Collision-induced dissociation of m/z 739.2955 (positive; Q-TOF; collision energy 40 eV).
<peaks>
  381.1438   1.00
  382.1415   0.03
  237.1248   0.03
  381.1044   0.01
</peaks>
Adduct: [2M+Na]+
Formula: C19H22N2O5
Groups: carboxylic acid, amide, methoxy, benzene ring, pyrrolidine
Smiles: COc1ccc(-c2cnc(CCC(=O)N3CCC(C)(C(=O)O)C3)o2)cc1
